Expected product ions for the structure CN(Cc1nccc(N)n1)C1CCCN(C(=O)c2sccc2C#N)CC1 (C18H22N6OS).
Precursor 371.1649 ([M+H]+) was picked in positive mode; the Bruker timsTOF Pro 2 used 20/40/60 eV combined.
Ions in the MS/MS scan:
> 30 % at m/z 371.166 [C18H23N6OS+], 135.986 [C6H2NOS+].
5–30 % at m/z 233.075 [C12H13N2OS+], 96.056 [C4H6N3+], 139.098 [C6H11N4+], 204.048 [C11H10NOS+].
≤ 5 % at m/z 81.070 [C6H9+], 153.012 [C6H5N2OS+], 165.012 [C7H5N2OS+], 179.028 [C8H7N2OS+], 79.055 [C6H7+], 107.991 [C5H2NS+].
Ion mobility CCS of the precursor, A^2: 182.1
